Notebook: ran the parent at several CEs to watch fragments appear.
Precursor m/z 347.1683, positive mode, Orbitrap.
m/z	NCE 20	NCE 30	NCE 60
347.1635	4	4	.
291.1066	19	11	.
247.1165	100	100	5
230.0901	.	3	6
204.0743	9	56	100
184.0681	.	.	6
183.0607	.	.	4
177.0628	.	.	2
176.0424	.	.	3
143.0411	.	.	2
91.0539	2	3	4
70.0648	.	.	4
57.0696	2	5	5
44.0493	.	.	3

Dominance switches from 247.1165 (C10H14F3N4+) to 204.0743 (C8H9F3N3+) across the collision energy range.
Name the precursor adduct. [M+H]+. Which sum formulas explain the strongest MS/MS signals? 291.1066 C11H14F3N4O2+; 247.1165 C10H14F3N4+; 204.0743 C8H9F3N3+. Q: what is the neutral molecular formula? C15H21F3N4O2. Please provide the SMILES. Cc1cc(C(F)(F)F)nc(N2CCN(C(=O)OC(C)(C)C)CC2)n1.
